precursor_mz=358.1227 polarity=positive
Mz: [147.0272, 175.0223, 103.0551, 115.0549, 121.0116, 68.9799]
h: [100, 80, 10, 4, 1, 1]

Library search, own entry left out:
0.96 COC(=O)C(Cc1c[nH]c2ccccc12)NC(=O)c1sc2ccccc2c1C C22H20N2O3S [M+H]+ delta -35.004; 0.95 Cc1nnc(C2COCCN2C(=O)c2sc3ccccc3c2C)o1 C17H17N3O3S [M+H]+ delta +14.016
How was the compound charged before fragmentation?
[M+H]+
Monoisotopic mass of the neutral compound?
357.1147
Formulas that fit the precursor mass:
C11H25ClN5O2PS (-0.2 ppm), C18H19N3O3S (+2.0 ppm), C15H26ClF2NS2 (-2.5 ppm), C16H16FN7S (-5.0 ppm); 85 CHNOPSFCl formulas within 10 ppm
Predicted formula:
C18H19N3O3S
Note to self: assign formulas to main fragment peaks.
175.0223 C10H7OS+, 147.0272 C9H7S+
Proposed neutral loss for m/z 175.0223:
C8H13N3O2
Annotation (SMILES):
COC1CC(c2nnc(C)o2)N(C(=O)c2sc3ccccc3c2C)C1
Instrument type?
Bruker timsTOF Pro 2
CE:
60 eV
CCS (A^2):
184.2
